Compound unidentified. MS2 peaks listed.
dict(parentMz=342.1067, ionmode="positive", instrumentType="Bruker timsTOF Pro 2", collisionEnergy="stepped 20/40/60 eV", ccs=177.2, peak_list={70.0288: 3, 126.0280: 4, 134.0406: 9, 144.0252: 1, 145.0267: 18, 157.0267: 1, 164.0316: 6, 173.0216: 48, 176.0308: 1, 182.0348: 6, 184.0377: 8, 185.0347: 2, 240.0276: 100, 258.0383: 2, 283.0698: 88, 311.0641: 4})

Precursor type [M+H]+; M(neutral) = 342.1067 - 1.0073 = 341.0994 Da.
My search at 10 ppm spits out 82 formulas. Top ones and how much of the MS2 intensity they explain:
C10H12FN9O4 -0.6 ppm, 98%
C15H14F3N3O3 +2.0 ppm, 98%
C11H16N7O4P -2.1 ppm, 98%
C13H11N9O3 +2.8 ppm, 100%
C11H13F2N9S +3.4 ppm, 100%
The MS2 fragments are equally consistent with C15H14F3N3O3 and with C13H11N9O3; C15H14F3N3O3 is the formula (+2.0 ppm, RDBE 9).
Working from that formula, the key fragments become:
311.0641 C14H10F3N2O3+, loss of methylamine (CH5N)
283.0698 C13H10F3N2O2+, loss of C2H5NO
240.0276 C11H5F3NO2+, loss of C4H10N2O
184.0377 C9H5F3N+, loss of C6H10N2O3
145.0267 C7H4F3+, loss of C8H11N3O3
Match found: C15H14F3N3O3 / CNC(=O)C(C)NC(=O)c1cc(-c2ccccc2C(F)(F)F)on1
